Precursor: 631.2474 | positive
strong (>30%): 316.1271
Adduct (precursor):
[2M+H]+
Which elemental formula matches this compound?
C14H16F3N3O2
Main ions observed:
316.1271 C14H17F3N3O2+
Note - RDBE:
7
MS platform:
Bruker timsTOF Pro 2
Energy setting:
20 eV
Collision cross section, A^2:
231.6
